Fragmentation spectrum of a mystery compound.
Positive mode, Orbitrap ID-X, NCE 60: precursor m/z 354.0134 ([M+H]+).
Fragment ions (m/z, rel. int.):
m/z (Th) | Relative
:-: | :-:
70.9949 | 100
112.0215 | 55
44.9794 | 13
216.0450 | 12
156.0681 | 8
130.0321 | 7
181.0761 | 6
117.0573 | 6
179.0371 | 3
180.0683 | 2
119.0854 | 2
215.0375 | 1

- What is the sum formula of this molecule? C14H12ClN3O2S2
- Annotated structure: Cc1nc(CS(=O)(=O)c2nccn2-c2cccc(Cl)c2)cs1
